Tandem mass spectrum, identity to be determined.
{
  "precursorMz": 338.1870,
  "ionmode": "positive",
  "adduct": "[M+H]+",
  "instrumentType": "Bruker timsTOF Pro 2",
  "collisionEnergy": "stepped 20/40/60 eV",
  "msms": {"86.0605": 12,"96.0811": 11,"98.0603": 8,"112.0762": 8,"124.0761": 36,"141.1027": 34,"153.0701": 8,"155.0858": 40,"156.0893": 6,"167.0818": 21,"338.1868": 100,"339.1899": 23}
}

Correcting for [M+H]+, the parent compound comes out at 338.1870 - 1.0073 = 337.1797 Da.
At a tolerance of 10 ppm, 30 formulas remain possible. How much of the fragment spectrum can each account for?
C11H25FN7O2P +1.7 ppm, 89%
C20H23N3O2 +2.1 ppm, 89%
C10H21F2N9O2 +3.3 ppm, 89%
C10H24FN9OS -3.4 ppm, 89%
Equal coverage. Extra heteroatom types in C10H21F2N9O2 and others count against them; C20H23N3O2 stands (+2.1 ppm, RDBE 11).
Main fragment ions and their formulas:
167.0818 C8H11N2O2+, loss of C12H13N
155.0858 C12H11+, loss of C8H13N3O2
153.0701 C12H9+, loss of C8H15N3O2
141.1027 C7H13N2O+, loss of C13H11NO
124.0761 C7H10NO+, loss of C13H14N2O
112.0762 C6H10NO+, loss of C14H14N2O
98.0603 C5H8NO+, loss of C15H16N2O
96.0811 C6H10N+, loss of C14H14N2O2
86.0605 C4H8NO+, loss of C16H16N2O
Substructure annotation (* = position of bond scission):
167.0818 *C(=O)N1CC(N2CCCC2=O)C1
155.0858 *CCc1cccc2ccccc12
153.0701 *CCc1cccc2ccccc12
141.1027 *N1CC(N2CCCC2=O)C1
Match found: C20H23N3O2 / O=C(NCCc1cccc2ccccc12)N1CC(N2CCCC2=O)C1
